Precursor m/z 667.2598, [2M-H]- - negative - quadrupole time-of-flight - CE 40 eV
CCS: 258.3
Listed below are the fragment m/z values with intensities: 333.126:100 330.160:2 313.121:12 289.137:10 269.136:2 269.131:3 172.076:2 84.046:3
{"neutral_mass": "334.1329", "formula": "C17H19FN2O4", "precursor_ion": "C34H37F2N4O8-", "groups": "carboxylic acid; amide; benzene ring; piperidine; aryl fluoride", "smiles": "O=C(O)c1ccc(NC(=O)C2CCCN(C(=O)C3CC3)C2)c(F)c1"}
